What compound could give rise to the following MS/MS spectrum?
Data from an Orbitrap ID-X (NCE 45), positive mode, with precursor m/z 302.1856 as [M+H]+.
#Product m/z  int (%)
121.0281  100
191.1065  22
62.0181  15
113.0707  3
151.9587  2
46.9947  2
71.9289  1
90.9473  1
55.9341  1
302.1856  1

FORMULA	C17H23N3O2
SMILES	CCCCCOc1ccc(C(=O)Nc2cc(C)nn2C)cc1
